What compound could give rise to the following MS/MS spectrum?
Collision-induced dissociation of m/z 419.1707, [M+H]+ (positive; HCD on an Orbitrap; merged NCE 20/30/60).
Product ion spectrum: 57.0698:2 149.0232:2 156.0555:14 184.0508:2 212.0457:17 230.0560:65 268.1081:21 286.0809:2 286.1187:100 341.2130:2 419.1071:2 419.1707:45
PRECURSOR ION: C23H23N4O4+
FRAGMENTS: 268.1081 C15H14N3O2+; 212.0457 C11H6N3O2+; 156.0555 C9H6N3+
FORMULA: C23H22N4O4
GROUPS: amide; benzene ring; pyrazole
SMILES: CC(C)Cn1c(=O)c2cc(C(=O)Nc3ccc4c(c3)OCCO4)nn2c2ccccc21
NAME: N-(2,3-DIHYDRO-1,4-BENZODIOXIN-6-YL)-5-(2-METHYLPROPYL)-4-OXO-4H,5H-PYRAZOLO[1,5-A]QUINOXALINE-2-CARBOXAMIDE
